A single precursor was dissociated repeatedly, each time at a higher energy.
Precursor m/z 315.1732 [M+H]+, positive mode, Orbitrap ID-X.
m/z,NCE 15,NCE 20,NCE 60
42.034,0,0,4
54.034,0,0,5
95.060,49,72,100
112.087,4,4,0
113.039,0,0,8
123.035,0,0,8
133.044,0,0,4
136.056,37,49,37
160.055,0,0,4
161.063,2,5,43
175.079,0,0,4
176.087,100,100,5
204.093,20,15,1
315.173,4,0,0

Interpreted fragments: 204.093 C11H11FN3+; 95.060 C5H7N2+
Candidate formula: C16H19FN6
Structural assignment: Cc1c(C(C)NCc2cnn(C)c2)nnn1-c1ccc(F)cc1
